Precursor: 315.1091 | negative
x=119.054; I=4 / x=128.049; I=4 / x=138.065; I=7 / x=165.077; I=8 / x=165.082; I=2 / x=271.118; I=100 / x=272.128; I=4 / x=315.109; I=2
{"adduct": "[M-H]-", "neutral_mass": "316.1172", "formula": "C15H16N4O4", "fragments": "271.118 C14H15N4O2-; 165.077 C7H9N4O-; 138.065 C6H8N3O-; 128.049 C9H6N-", "smiles": "c1cc(C(=O)O)ccc1C(=O)N1CCCC(c2nc(=O)[nH][nH]2)C1", "name": "4-[3-(5-oxo-2,5-dihydro-1H-1,2,4-triazol-3-yl)piperidine-1-carbonyl]benzoic acid", "instrument": "Bruker timsTOF Pro 2", "collision_energy": "40 eV", "ccs": "164.1"}
